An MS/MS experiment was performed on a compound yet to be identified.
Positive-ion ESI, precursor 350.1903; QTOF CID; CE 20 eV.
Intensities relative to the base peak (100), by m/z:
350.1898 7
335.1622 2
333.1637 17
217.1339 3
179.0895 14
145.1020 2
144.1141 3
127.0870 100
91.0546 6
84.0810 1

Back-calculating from [M+H]+, 350.1903 - 1.0073 yields a neutral mass of 349.1830 Da.
How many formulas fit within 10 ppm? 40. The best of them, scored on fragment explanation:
C15H28FN3O3S -1.5 ppm, 96%
C18H27N3O2S +1.8 ppm, 99%
C10H23N9O5 +2.3 ppm, 96%
C15H25F2N3O4 +4.9 ppm, 96%
C11H24FN9OS +6.2 ppm, 99%
Parsimony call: C18H27N3O2S (+1.8 ppm, RDBE 7) beats C11H24FN9OS, which covers the fragments equally but needs more heteroatom kinds.
Explained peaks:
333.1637 C18H25N2O2S+, loss of ammonia (H3N)
179.0895 C11H15S+, loss of C7H13N3O2
144.1141 C6H14N3O+, loss of C12H14OS
127.0870 C6H11N2O+, loss of C12H17NOS
91.0546 C7H7+, loss of C11H21N3O2S; benzyl/tropylium
Candidate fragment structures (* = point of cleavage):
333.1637 *C(=O)N1CCC(NC(=O)C(SCc2ccccc2)C(C)C)CC1
179.0895 *C(SCc1ccccc1)C(C)C
144.1141 *NC1CCN(C(N)=O)CC1
127.0870 *C1CCN(C(N)=O)CC1
Identification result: 4-[2-(benzylsulfanyl)-3-methylbutanamido]piperidine-1-carboxamide (C18H27N3O2S) with SMILES CC(C)C(SCc1ccccc1)C(=O)NC1CCN(C(N)=O)CC1.
No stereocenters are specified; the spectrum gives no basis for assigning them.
